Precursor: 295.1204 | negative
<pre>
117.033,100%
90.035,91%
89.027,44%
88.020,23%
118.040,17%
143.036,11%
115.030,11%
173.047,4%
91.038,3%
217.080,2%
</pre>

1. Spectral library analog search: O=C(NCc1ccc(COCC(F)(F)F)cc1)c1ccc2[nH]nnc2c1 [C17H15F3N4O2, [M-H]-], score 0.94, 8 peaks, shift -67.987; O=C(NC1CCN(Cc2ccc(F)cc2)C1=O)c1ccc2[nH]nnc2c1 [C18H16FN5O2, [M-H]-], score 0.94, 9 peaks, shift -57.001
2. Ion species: [M-H]-
3. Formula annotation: C16H16N4O2
4. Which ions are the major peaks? 173.047 C8H5N4O-, 143.036 C7H3N4-, 117.033 C8H5O-
5. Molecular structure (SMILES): COCc1ccccc1CNC(=O)c1ccc2[nH]nnc2c1
6. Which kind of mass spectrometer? Bruker timsTOF Pro 2
7. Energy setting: 60 eV
8. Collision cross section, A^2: 177.8
